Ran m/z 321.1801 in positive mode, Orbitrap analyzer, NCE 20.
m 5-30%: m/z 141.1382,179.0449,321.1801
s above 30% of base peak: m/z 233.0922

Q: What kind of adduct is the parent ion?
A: [M+H]+
Q: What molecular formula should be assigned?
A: C17H24N2O4
Q: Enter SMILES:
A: CC(C)CCOC1CCN(C(=O)c2ccc(C(=O)O)cn2)CC1
